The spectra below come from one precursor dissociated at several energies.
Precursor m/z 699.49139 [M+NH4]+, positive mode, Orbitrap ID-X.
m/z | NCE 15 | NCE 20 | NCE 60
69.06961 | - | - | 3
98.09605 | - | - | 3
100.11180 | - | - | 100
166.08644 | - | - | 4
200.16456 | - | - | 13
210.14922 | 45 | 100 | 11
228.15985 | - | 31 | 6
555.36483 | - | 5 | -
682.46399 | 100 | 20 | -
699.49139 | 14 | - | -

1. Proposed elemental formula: C36H63N3O9
2. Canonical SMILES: CCC(C)C1C(=O)OC(C(C)C)C(=O)N(C)C(C(C)CC)C(=O)OC(C(C)C)C(=O)N(C)C(C(C)CC)C(=O)OC(C(C)C)C(=O)N1C
3. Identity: Enniatin A
4. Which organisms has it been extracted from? Fusarium oxysporum, Fusarium acuminatum
